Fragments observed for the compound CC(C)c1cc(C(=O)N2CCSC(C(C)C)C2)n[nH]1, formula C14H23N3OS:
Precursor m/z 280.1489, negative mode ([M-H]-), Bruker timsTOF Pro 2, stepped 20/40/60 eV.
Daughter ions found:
109.0766/20  178.0984/74  220.1457/100  280.1499/4
